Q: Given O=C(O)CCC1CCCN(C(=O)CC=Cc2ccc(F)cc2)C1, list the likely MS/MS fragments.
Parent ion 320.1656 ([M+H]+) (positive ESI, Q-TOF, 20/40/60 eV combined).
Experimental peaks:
320.167	999
163.056	25
158.118	110
145.046	24
140.107	892
138.092	25
135.061	322
133.046	78
115.055	137
109.045	63
96.081	494
95.086	43
Ion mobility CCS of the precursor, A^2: 178.1
